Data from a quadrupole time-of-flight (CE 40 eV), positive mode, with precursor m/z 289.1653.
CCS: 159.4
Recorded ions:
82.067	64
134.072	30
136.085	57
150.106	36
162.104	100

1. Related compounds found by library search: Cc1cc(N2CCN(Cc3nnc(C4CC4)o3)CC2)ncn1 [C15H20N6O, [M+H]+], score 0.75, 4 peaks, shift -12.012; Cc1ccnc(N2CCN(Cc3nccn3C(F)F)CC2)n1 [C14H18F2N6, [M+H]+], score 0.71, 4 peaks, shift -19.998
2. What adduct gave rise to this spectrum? [M+H-CH3OH]+
3. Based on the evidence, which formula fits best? C16H24N4O3
4. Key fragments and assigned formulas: 162.104 C9H12N3+, 150.106 C10H14O+, 134.072 C7H8N3+, 82.067 C5H8N+
5. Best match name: methyl 3,3-dimethyl-4-oxo-4-[4-(pyridazin-3-yl)-1,4-diazepan-1-yl]butanoate
6. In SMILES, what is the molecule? COC(=O)CC(C)(C)C(=O)N1CCCN(c2cccnn2)CC1
